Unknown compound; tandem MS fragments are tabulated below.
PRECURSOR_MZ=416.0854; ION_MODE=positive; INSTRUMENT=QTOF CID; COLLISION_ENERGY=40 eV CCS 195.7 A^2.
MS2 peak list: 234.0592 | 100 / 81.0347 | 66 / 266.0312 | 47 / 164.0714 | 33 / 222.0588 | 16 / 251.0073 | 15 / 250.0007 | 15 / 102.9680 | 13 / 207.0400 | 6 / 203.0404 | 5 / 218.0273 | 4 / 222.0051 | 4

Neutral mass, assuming [M+H]+: 416.0854 - 1.0073 = 415.0781 Da.
Formula: C18H17N5O3S2, +2.0 ppm, RDBE 13 (one of 236 candidates at 10 ppm).
Diagnostic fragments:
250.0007 C11H8NO2S2+, loss of C7H10N4O
234.0592 C12H12NO2S+, loss of C6H6N4OS
222.0588 C11H12NO2S+, loss of C7H6N4OS
218.0273 C11H8NO2S+, loss of C7H10N4OS
81.0347 C5H5O+, loss of C13H13N5O2S2
Q: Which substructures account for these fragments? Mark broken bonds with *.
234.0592 *Cc1csc(-c2ccc(OC)c(OC)c2)n1
222.0588 *c1csc(-c2ccc(OC)c(OC)c2)n1
218.0273 *c1csc(-c2ccc(OC)c(OC)c2)n1
81.0347 *Cc1ccco1
Conclusion: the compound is COc1ccc(-c2nc(CSc3nnnn3Cc3ccco3)cs2)cc1OC, formula C18H17N5O3S2.
